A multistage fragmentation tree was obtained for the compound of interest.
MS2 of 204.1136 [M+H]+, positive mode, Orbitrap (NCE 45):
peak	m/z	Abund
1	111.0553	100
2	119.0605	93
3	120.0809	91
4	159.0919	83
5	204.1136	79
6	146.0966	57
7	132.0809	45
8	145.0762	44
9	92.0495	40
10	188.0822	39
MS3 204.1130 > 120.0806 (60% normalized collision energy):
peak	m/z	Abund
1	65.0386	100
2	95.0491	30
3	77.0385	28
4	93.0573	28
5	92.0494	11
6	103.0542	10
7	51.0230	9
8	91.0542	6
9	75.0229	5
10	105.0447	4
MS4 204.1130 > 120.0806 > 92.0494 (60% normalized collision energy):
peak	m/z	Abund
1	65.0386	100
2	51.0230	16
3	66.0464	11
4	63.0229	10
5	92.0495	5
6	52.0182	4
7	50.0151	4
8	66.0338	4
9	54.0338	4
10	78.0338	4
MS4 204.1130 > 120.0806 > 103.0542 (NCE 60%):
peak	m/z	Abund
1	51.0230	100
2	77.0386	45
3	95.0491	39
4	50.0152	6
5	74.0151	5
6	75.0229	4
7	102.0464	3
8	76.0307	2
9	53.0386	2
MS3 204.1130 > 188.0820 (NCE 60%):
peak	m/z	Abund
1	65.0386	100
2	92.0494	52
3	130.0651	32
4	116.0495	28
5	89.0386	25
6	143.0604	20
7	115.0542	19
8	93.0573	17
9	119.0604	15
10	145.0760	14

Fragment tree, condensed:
C11H14N3O+ -(CH4)-> C10H10N3O+
{"formula": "C11H13N3O", "class": "Aniline and substituted anilines", "smiles": "C1(=O)CC(C)C(c2ccc(N)cc2)=NN1"}
